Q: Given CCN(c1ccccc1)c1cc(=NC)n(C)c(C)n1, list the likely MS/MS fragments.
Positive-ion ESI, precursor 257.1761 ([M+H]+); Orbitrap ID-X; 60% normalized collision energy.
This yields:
|No.|m/z|intensità|assegnazione|
|---|---|---|---|
|1|257.1770|17|C15H21N4+|
|2|228.1378|23|C13H16N4+|
|3|227.1300|21|C13H15N4+|
|4|186.1032|37||
|5|159.0921|29||
|6|157.0764|100||
|7|118.0654|20|C8H8N+|
|8|110.0715|10||
|9|95.0605|54||
|10|83.0605|9||
|11|71.0605|31||
|12|56.0496|20||
